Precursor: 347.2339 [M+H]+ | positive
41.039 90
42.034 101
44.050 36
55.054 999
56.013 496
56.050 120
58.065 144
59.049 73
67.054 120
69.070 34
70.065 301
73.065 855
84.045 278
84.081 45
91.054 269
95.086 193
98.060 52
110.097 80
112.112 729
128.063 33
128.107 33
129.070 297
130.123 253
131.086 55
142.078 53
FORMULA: C20H30N2O3
PRECURSOR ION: C20H31N2O3+
GROUPS: urea, benzene ring, morpholine
SMILES: CC1CN(C(=O)NCC2(c3ccccc3)CCOCC2)CC(C)(C)O1
INSTRUMENT: Orbitrap ID-X
COLLISION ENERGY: NCE 60
